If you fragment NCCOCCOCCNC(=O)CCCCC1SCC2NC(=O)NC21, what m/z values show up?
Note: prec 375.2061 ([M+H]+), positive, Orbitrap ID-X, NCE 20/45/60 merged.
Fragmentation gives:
44.0495=15 [C2H6N+]; 61.0396=3 [CH5N2O+]; 70.0650=3 [C4H8N+]; 88.0756=9 [C4H10NO+]; 97.0396=4 [C4H5N2O+]; 106.0862=8 [C4H12NO2+]; 123.0262=15 [C7H7S+]; 149.0420=3 [C9H9S+]; 149.1285=6 [C6H17N2O2+]; 166.0685=24 [C9H12NS+]; 199.0899=3 [C9H15N2OS+]; 209.0744=7 [C10H13N2OS+]; 226.1009=26 [C10H16N3OS+]; 227.0848=66 [C10H15N2O2S+]; 270.1268=82 [C12H20N3O2S+]; 375.2064=100 [C16H31N4O4S+]
